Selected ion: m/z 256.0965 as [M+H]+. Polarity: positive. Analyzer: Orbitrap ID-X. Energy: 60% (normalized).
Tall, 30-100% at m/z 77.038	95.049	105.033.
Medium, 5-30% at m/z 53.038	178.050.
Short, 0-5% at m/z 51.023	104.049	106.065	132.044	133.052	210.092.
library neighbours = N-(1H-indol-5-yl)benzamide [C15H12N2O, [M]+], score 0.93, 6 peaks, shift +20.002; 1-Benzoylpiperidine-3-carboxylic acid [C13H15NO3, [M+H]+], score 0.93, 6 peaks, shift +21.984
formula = C15H13NO3
fragments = 178.050 C9H8NO3+, 105.033 C7H5O+, 77.038 C6H5+, 53.038 C4H5+, 51.023 C4H3+
diagnostic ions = 105.033 = benzoyl; 77.038 = phenyl
smiles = O=C(c1ccccc1)c1ccc2n1CCC2C(=O)O
name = Ketorolac
